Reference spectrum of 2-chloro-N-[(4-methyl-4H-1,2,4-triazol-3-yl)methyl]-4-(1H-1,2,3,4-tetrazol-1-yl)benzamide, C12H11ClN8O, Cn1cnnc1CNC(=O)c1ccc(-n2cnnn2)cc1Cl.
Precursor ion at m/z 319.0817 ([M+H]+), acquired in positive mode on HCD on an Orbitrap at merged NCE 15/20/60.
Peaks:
MZ = np.array([84.056,96.056,113.082,123.995,142.006,151.006,179.001])
y = np.array([554,67,999,341,78,77,412])
